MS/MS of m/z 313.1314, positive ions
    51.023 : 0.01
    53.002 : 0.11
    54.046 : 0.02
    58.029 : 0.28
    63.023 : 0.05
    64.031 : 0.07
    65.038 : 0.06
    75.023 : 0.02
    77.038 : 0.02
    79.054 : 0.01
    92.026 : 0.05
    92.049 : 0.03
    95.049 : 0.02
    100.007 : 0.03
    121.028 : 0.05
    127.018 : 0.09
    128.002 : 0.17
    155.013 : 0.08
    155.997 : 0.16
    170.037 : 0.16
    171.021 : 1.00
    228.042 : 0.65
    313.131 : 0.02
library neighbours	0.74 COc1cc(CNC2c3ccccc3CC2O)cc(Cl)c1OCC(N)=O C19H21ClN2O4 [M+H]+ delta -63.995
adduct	[M+H]+
neutral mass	312.1241
formula	C15H21ClN2O3
fragments	228.042 C10H11ClNO3+, 171.021 C8H8ClO2+, 155.997 C7H5ClO2+, 128.002 C6H5ClO+, 58.029 C2H4NO+
groups	amide, methoxy, secondary amine, benzene ring, aryl chloride
smiles	COc1cc(CNC2CCCC2)cc(Cl)c1OCC(N)=O
instrument	Orbitrap ID-X, MSn scans merged into one pseudo-MS2
collision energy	merged NCE 15/20/40/60
